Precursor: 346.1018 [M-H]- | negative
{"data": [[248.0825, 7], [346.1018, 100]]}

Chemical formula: C20H17N3OS. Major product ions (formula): 248.0825 C15H10N3O-. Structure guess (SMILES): Cc1ccc2nc(-c3ccc(NC(=O)Cc4cccs4)cc3)[nH]c2c1. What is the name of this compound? N-[4-(5-methyl-1H-benzimidazol-2-yl)phenyl]-2-(2-thienyl)acetamide. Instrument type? Orbitrap ID-X. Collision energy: NCE 20.
